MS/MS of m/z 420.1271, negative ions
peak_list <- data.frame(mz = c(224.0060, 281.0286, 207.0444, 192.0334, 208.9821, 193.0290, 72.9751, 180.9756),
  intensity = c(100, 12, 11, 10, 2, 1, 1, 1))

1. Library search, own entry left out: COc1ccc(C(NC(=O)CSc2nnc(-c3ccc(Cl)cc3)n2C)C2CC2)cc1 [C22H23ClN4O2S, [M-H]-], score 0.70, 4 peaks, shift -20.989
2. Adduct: [M-H]-
3. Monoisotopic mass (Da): 421.1339
4. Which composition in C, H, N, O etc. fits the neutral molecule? C19H24ClN5O2S
5. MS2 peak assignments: 281.0286 C11H10ClN4OS-; 224.0060 C9H7ClN3S-; 192.0334 C9H7ClN3-
6. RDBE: 10
7. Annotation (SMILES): C1CCC(NC(=O)NC(=O)CSc2nnc(-c3ccccc3Cl)n2C)C(C)C1
8. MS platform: Bruker timsTOF Pro 2
9. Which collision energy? 40 eV
10. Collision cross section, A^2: 201.6
